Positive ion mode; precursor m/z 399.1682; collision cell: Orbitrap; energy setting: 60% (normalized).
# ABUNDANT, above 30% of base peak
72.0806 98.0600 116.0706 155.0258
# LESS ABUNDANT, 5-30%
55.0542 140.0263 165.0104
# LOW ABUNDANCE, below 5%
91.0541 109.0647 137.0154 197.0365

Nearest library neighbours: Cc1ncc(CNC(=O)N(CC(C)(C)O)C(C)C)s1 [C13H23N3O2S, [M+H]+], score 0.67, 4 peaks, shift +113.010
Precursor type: [M+H]+
Elemental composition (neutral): C19H27ClN2O5
For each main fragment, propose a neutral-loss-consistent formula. 155.0258 C8H8ClO+, 116.0706 C5H10NO2+, 72.0806 C4H10N+
Which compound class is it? Hybrid peptides
Name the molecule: (S,S)-Valifenalate
What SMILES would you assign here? COC(=O)CC(NC(=O)C(NC(=O)OC(C)C)C(C)C)c1ccc(Cl)cc1
